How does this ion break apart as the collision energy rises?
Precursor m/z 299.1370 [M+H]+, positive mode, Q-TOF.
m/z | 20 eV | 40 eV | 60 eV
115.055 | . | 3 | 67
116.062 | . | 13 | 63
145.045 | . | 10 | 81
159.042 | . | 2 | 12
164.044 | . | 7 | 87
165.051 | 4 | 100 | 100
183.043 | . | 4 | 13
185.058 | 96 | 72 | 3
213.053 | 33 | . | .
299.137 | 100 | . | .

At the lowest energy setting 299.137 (C15H18F3N2O+) is the base peak; at the highest, 165.051 (C10H7F2+) is.
FORMULA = C15H17F3N2O
SMILES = NC1CCN(C(=O)C2(c3cccc(C(F)(F)F)c3)CC2)C1
